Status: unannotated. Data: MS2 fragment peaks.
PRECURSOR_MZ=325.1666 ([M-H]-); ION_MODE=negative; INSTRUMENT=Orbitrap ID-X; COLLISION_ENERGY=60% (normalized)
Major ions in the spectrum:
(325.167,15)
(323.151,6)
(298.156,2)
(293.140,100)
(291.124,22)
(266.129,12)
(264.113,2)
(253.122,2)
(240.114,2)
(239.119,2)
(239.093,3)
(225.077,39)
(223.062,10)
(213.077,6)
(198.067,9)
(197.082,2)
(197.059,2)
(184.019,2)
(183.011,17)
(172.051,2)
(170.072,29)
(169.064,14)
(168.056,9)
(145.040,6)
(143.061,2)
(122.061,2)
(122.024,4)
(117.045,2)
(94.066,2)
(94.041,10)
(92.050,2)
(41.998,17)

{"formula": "C18H22N4O2", "smiles": "COC1(C)CCN(C(=O)c2cccc(Nc3cnccn3)c2)CC1"}
